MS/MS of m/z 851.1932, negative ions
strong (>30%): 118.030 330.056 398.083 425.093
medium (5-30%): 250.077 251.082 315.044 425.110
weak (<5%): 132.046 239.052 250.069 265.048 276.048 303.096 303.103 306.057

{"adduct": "[2M-H]-", "formula": "C20H18N4O5S", "fragments": "251.082 C15H11N2O2-, 118.030 C7H4NO-", "groups": "amide, nitrile, sulfonamide, benzene ring", "smiles": "Cc1noc(NS(=O)(=O)c2ccc(NC(=O)COc3ccccc3C#N)cc2)c1C", "instrument": "Bruker timsTOF Pro 2", "collision_energy": "60 eV", "ccs": "279.8"}
